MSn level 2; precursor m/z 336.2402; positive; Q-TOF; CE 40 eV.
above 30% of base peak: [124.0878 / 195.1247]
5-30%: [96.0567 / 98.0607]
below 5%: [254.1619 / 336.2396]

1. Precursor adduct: [M+H]+
2. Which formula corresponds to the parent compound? C17H29N5O2
3. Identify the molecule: N-cyclohexyl-2-[2-(4-ethyl-4H-1,2,4-triazol-3-yl)morpholin-4-yl]-N-methylacetamide
4. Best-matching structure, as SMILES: C(=O)(CN1CCOC(c2nncn2CC)C1)N(C)C1CCCCC1
